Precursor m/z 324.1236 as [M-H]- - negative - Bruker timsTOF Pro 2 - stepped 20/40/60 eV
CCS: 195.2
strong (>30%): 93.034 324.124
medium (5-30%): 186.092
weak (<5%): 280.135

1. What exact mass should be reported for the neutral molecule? 325.1314
2. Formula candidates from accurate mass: C19H19NO4 (-1.6 ppm), C12H16FN7O3 (+3.1 ppm), C12H19N7O2S (-3.7 ppm), C12H24FN3O2S2 (+4.5 ppm), C15H15N7O2 (+6.6 ppm); 46 CHNOPSFCl formulas within 10 ppm
3. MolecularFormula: C19H19NO4
4. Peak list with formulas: 186.092 C12H12NO-; 93.034 C6H5O-
5. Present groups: carboxylic acid; amide; benzene ring; pyrrolidine
6. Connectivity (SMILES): O=C(O)C1CCCN1C(=O)c1ccc(COc2ccccc2)cc1
